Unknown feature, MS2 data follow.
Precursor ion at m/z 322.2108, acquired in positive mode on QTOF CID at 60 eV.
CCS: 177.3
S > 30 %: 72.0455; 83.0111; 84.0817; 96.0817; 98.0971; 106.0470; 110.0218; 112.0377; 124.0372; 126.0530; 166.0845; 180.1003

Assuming [M+H]+, what neutral mass results? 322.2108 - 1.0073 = 321.2035 Da.
A 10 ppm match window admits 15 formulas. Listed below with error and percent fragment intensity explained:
C15H26F3N3O +2.3 ppm, 100%
C13H23N9O +3.0 ppm, 92%
C12H27N5O5 +7.2 ppm, 72%
Assigning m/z 106.0470 as C4H6F2N+ works for C15H26F3N3O; the same peak has no subformula in C13H23N9O.
The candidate C15H26F3N3O wins on explained fragment intensity; error +2.3 ppm, RDBE 3.
Annotated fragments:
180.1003 C8H13F3N+, loss of C7H14N2O
166.0845 C7H11F3N+, loss of C8H16N2O
126.0530 C4H7F3N+, loss of C11H20N2O
110.0218 C3H3F3N+, loss of C12H24N2O
106.0470 C4H6F2N+, loss of C11H21FN2O
84.0817 C5H10N+, loss of C10H17F3N2O
72.0455 C3H6NO+, loss of C12H21F3N2
These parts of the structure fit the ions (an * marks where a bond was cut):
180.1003 *CCN(CC(*)(C)C)CC(F)(F)F
166.0845 *CN(CC(*)(C)C)CC(F)(F)F
84.0817 *NC1CCCC1
Hence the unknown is CC1(C)CN(CC(F)(F)F)CCN1CC(=O)NC1CCCC1, corresponding to C15H26F3N3O.
